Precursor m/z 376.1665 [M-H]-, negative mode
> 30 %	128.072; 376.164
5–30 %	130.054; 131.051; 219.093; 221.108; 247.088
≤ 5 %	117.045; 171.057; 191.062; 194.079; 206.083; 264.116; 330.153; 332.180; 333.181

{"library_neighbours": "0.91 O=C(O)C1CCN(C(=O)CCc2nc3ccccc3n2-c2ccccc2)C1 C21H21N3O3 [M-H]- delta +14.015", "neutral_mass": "377.1739", "formula": "C22H23N3O3", "precursor_ion": "C22H22N3O3-", "smiles": "O=C(O)C1CCCN(C(=O)CCc2nc3ccccc3n2-c2ccccc2)C1", "instrument": "Bruker timsTOF Pro 2", "collision_energy": "stepped 20/40/60 eV", "ccs": "202.5"}
